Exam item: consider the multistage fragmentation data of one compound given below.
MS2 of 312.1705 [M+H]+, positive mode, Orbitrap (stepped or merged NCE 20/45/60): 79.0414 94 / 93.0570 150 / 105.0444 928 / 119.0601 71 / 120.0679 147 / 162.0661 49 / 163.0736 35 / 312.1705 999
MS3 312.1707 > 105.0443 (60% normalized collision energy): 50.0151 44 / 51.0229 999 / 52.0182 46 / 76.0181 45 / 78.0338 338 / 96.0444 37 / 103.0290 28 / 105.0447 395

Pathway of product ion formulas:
C18H22N3O2+ -(C12H17NO2)-> C6H5N2+
Provide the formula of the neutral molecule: C18H21N3O2. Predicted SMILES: C(=NNC(=O)COc1ccccc1C(C)(C)C)c1ccncc1.
